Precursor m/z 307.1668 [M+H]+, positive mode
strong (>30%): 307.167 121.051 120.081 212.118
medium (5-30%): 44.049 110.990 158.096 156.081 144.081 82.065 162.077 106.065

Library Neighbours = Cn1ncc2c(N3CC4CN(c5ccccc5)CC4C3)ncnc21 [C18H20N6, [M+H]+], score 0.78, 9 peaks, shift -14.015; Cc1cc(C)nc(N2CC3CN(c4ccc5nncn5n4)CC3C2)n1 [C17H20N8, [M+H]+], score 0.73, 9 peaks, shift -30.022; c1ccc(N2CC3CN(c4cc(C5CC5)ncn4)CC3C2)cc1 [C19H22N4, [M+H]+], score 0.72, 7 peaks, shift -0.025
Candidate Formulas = C17H18N6 (+0.7 ppm), C15H27ClO4 (-0.9 ppm), C9H19F5N6 (+1.3 ppm), C14H19FN6O (-3.0 ppm), C16H22F4O (-3.8 ppm); 11 CHNOPSFCl formulas within 5 ppm
Formula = C17H18N6
Groups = aniline nitrogen, benzene ring, pyrrolidine
Smiles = c1ccc(N2CC3CN(c4ccc5nncn5n4)CC3C2)cc1
Instrument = Orbitrap ID-X
Collision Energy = NCE 45%
